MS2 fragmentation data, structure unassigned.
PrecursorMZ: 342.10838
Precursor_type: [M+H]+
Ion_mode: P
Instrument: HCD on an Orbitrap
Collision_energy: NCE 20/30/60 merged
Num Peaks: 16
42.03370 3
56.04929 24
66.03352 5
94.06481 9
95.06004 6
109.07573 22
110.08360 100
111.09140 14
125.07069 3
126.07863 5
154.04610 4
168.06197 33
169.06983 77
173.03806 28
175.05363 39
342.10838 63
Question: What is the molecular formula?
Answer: C15H17F2N3O2S
Question: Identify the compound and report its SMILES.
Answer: Cc1nn(C)c(C)c1S(=O)(=O)N1CCCc2cc(F)c(F)cc21
